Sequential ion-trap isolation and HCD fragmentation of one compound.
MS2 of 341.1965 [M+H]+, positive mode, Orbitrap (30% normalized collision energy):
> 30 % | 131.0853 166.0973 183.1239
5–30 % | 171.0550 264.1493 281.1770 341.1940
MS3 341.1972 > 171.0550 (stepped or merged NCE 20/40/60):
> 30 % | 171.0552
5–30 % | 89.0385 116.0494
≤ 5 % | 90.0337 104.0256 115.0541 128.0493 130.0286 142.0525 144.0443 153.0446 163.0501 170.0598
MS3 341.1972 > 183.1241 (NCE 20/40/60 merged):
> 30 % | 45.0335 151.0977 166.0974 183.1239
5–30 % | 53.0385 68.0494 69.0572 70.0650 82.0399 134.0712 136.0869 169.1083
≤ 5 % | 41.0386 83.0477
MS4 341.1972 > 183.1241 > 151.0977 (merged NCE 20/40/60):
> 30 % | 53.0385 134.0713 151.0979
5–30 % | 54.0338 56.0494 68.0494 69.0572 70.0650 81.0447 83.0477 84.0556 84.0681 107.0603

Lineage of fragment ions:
C19H25N4O2+ -(C11H10O)-> C8H15N4O+ -(CH4O)-> C7H11N4+
formula: C19H24N4O2
smiles: COCc1nc2n(n1)CCCC2NC(=O)C(c1ccccc1)C1CC1
